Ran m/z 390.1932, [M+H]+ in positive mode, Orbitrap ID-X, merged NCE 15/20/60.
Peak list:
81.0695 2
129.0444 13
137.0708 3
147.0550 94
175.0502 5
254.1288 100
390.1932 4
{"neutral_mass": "389.1852", "precursor_ion": "C22H24N5O2+", "formula": "C22H23N5O2", "groups": "amide; benzene ring; piperidine", "smiles": "O=C(c1cnc2ccccc2n1)N1CCC(COc2ccc(C3CC3)nn2)CC1"}
